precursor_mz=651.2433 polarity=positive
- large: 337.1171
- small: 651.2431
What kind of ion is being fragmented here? [2M+Na]+
Which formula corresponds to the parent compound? C17H18N2O4
Double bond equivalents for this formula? 10
MS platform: Bruker timsTOF Pro 2
Energy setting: 20 eV
CCS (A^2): 263.7
